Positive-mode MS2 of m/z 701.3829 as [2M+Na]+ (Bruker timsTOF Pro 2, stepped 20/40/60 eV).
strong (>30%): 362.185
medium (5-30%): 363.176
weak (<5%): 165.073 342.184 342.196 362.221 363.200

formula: C17H26FN3O3
